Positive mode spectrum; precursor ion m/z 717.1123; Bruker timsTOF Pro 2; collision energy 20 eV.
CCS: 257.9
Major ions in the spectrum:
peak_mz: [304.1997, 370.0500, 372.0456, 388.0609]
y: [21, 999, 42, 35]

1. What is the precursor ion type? [2M+Na]+
2. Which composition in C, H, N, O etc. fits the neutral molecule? C15H14ClN5OS
3. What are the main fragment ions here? 370.0500 C15H14ClN5NaOS+
